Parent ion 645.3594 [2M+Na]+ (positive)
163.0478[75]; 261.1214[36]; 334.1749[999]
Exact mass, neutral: 311.1845. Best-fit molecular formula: C15H25N3O4. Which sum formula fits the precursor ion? C30H50N6NaO8+. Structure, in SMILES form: CCNC(=O)C1(NC(=O)CCN2CCOC2=O)CCCCC1. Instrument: Bruker timsTOF Pro 2. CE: 60 eV. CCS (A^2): 246.0.
